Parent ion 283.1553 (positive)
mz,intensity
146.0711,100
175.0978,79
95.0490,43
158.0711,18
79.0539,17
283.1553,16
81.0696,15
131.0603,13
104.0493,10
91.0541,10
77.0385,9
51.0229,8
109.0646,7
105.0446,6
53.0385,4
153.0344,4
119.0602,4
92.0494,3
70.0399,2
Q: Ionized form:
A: [M+H]+
Q: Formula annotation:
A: C16H18N4O
Q: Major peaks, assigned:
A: 175.0978 C9H11N4+, 146.0711 C8H8N3+, 95.0490 C6H7O+
Q: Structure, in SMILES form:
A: O=C(NCc1nncn1-c1ccccc1)C1CC12CCC2
Q: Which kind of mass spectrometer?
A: Orbitrap ID-X, MSn scans merged into one pseudo-MS2
Q: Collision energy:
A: stepped or merged NCE 20/30/40/60
